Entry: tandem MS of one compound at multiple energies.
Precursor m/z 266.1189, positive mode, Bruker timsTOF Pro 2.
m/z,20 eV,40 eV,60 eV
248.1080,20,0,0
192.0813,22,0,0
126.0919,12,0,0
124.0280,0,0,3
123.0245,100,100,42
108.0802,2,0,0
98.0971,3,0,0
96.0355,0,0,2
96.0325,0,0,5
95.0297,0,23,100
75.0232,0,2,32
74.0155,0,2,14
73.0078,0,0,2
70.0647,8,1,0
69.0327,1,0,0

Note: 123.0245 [C7H4FO+] is the top peak at low CE, replaced by 95.0297 [C6H4F+] once the energy is high.
ADDUCT	[M+H]+
FRAGMENTS	248.1080 C14H15FNO2+; 126.0919 C7H12NO+; 123.0245 C7H4FO+; 95.0297 C6H4F+; 75.0232 C6H3+; 74.0155 C6H2+
FORMULA	C14H16FNO3
SMILES	OC(=O)C(C)CN(C(=O)c1ccccc1F)C1CC1
NAME	3-[N-cyclopropyl-1-(2-fluorophenyl)formamido]-2-methylpropanoic acid
